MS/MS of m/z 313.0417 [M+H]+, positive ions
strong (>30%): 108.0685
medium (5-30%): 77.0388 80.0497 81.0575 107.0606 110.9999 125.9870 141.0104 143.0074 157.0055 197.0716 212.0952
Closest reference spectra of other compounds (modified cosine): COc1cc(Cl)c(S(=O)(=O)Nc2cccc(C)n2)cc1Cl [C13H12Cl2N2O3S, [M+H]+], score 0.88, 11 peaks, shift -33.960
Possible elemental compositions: C6H12F4N4O2S2 (+2.1 ppm), C13H13ClN2O3S (+2.8 ppm), C9H17N2O4PS2 (-7.4 ppm); 94 CHNOPSFCl formulas within 10 ppm
Empirical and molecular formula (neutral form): C13H13ClN2O3S
Major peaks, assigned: 141.0104 C7H6ClO+; 110.9999 C6H4Cl+; 108.0685 C6H8N2+; 80.0497 C5H6N+; 77.0388 C6H5+
Which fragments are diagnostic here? 77.0388 = phenyl
SMILES: COc1ccc(S(=O)(=O)Nc2cc(C)ccn2)cc1Cl
What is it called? 3-chloro-4-methoxy-N-(4-methylpyridin-2-yl)benzene-1-sulfonamide
Instrument: Bruker timsTOF Pro 2
Which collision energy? 40 eV
Collision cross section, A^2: 170.6
